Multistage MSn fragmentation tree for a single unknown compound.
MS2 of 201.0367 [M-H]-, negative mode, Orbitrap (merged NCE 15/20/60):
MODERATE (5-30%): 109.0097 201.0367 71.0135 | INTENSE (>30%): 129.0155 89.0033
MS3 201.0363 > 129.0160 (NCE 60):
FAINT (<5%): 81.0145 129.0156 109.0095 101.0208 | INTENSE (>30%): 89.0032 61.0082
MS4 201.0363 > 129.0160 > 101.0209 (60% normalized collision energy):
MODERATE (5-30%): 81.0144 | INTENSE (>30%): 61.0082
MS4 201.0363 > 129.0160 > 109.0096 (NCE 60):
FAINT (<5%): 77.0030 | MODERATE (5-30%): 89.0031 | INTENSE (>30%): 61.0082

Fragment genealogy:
C9H7F2O3- -(C3H4O2)-> C6H3F2O- -(CO)-> C5H3F2-
C9H7F2O3- -(C3H4O2)-> C6H3F2O- -(FH)-> C6H2FO-
Question: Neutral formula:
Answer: C9H8F2O3
Question: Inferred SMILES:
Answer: CC(Oc1ccc(F)c(F)c1)C(=O)O
Question: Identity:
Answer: 2-(3,4-difluorophenoxy)propanoic acid
